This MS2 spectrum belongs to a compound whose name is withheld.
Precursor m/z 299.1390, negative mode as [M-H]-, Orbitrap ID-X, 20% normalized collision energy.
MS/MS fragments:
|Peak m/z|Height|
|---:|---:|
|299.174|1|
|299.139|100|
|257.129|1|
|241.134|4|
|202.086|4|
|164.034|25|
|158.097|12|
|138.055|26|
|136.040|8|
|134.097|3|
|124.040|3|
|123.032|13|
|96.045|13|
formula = C17H20N2O3
smiles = Cc1[nH]ccc(=O)c1OCC(=O)Nc1ccc(C(C)C)cc1
